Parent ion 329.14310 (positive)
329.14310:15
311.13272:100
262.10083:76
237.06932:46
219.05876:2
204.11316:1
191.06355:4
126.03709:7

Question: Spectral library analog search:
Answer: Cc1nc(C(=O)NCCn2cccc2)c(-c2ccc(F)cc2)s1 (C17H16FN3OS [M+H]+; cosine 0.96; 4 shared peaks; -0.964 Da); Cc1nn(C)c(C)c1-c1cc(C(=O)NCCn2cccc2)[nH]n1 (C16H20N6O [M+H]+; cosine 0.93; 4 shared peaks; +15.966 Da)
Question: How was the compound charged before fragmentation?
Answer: [M+H]+
Question: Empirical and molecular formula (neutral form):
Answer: C17H20N4OS
Question: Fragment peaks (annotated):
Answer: 311.13272 C17H19N4S+, 262.10083 C13H16N3OS+, 191.06355 C10H11N2S+, 126.03709 C6H8NS+
Question: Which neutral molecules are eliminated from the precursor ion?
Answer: H2O (water) to 311.13272
Question: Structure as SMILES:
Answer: CC(C)c1sc(-n2cccc2)nc1C(=O)NCCn1cccc1
Question: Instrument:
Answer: Orbitrap ID-X
Question: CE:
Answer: 20% (normalized)
